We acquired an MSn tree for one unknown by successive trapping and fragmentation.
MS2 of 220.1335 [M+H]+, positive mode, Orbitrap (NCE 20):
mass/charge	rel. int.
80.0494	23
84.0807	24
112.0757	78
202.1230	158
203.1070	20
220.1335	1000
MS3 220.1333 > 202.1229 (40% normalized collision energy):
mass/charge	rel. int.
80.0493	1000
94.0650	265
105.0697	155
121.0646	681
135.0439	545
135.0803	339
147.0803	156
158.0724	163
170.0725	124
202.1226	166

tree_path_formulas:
C13H18NO2+ -(H2O)-> C13H16NO+
Q: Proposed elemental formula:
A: C13H17NO2
Q: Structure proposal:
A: COc1ccc(C(=O)C2CCNCC2)cc1
